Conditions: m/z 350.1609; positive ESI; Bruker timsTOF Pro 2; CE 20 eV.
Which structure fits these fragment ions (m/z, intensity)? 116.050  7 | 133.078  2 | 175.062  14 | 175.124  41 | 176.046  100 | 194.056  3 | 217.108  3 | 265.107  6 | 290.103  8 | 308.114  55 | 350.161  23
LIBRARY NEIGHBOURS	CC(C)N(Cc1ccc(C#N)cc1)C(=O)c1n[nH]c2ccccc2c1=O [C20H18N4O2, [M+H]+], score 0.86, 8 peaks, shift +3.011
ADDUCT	[M+H]+
FORMULA	C19H19N5O2
FRAGMENTS	308.114 C16H14N5O2+, 176.046 C8H6N3O2+, 175.124 C11H15N2+
NEUTRAL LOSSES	C3H6 (propene) to 308.114
GROUPS	amide, nitrile, benzene ring, pyridine, pyrazole
SMILES	CC(C)N(Cc1ccc(C#N)cc1)C(=O)c1cnc2c(cnn2C)c1O
